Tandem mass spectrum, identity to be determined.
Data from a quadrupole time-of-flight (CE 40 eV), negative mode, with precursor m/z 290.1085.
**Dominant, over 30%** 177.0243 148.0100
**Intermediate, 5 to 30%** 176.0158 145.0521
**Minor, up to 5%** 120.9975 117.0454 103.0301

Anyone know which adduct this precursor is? [M-H]-. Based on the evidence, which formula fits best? C13H17N5OS. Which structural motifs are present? amide, thioether, pyridine. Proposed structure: CN(C)C(=O)CCCSc1n[nH]c(-c2ccccn2)n1.
